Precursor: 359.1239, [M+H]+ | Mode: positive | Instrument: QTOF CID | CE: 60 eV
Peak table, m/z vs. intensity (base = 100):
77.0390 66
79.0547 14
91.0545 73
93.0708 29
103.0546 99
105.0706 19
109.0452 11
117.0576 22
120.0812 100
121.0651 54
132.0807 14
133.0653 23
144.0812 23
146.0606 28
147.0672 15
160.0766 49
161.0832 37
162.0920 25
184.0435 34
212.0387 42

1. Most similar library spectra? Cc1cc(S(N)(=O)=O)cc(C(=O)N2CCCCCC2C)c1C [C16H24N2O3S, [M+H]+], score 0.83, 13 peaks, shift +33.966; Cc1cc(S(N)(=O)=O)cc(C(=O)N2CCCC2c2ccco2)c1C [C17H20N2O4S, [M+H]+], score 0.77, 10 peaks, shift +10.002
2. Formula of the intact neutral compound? C16H20F2N2O3S
3. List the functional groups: amide, sulfonamide, benzene ring, piperidine
4. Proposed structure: c1(C)cc(S(N)(=O)=O)cc(C(=O)N2CCC3(C)C(C2)C3(F)F)c1C
